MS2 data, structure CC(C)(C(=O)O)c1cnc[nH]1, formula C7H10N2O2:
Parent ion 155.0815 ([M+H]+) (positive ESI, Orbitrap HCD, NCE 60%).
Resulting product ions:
41.039 ... 5 C3H5+; 42.034 ... 3; 54.034 ... 3; 55.054 ... 18 C4H7+; 65.039 ... 5; 67.042 ... 27; 69.045 ... 32 C3H5N2+; 80.050 ... 9 C5H6N+; 81.045 ... 55 C4H5N2+; 82.065 ... 31; 93.045 ... 3 C5H5N2+; 109.076 ... 100 C6H9N2+
